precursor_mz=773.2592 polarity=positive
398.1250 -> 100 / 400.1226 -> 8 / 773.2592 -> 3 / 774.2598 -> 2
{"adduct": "[2M+Na]+", "neutral_mass": "375.1350", "formula": "C19H22ClN3O3", "instrument": "Bruker timsTOF Pro 2", "collision_energy": "stepped 20/40/60 eV", "ccs": "279.7"}
